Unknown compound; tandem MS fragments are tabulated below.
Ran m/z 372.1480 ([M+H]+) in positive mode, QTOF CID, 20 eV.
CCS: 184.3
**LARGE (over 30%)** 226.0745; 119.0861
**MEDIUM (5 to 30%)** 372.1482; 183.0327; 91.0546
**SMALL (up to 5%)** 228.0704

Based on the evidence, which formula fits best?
C20H22ClN3O2
Report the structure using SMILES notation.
CC(C)(C(=O)N1CCN(C(=O)c2ccc(Cl)cn2)CC1)c1ccccc1
Which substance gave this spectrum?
1-[4-(5-chloropyridine-2-carbonyl)piperazin-1-yl]-2-methyl-2-phenylpropan-1-one
